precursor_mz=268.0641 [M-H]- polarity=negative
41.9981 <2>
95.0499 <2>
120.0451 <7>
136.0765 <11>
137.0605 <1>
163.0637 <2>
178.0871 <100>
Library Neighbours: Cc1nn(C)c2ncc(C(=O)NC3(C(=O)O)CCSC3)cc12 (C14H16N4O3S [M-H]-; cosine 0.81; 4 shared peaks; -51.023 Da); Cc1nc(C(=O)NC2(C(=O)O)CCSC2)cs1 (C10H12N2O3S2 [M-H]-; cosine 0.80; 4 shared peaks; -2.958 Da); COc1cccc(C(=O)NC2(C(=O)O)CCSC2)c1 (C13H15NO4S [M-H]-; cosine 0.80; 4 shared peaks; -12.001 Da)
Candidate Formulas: C7H16ClN5O2S (+0.2 ppm), C13H16FNS2 (+2.1 ppm), C15H12ClN3 (-2.2 ppm), C12H15NO4S (-3.0 ppm), C16H7N5 (+4.6 ppm); 9 CHNOPSFCl formulas within 5 ppm
Formula: C12H15NO4S
Smiles: Cc1cc(C(=O)NC2(C(=O)O)CCSC2)c(C)o1
Instrument: Orbitrap ID-X
Collision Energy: 30% (normalized)
